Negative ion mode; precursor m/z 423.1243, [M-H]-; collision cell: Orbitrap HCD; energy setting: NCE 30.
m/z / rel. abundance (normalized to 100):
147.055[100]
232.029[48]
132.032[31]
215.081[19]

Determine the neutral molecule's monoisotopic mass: 424.1318. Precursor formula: C20H19N6O3S-. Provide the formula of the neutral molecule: C20H20N6O3S. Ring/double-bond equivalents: 14. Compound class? Organoheterocyclic compounds > Azoles > Triazoles. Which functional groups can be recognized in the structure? methoxy, aniline nitrogen, benzene ring. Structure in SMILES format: COc1cc(OC)cc(-n2nnc(-c3nsc(Nc4ccccc4OC)n3)c2C)c1. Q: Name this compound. 3-[1-(3,5-dimethoxyphenyl)-5-methyl-1H-1,2,3-triazol-4-yl]-N-(2-methoxyphenyl)-1,2,4-thiadiazol-5-amine.
